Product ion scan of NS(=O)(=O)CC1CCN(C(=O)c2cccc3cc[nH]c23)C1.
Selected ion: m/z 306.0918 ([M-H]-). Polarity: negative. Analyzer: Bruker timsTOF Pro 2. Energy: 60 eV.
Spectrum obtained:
- LARGE (30-100%): 78.9742 [HNO2S-] 79.9822 [H2NO2S-] 116.0501 [C8H6N-] 141.0457 [C9H5N2-]
- MEDIUM (5-30%): 61.9710 [NOS-] 63.9637 [O2S-] 64.9717 [HO2S-] 114.0344 115.0420
- SMALL (0-5%): 110.0073 159.0567 [C9H7N2O-] 168.0494
CCS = 165.8
